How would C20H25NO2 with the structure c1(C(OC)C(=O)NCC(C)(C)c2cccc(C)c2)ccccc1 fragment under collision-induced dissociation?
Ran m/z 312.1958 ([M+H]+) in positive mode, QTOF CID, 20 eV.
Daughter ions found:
#;Mass;rel. int. [%]
1;280.1702;14
2;252.1758;100
3;181.1021;12
4;147.1174;4
5;134.0609;3
6;106.0658;11
7;105.0705;3
8;72.0819;9
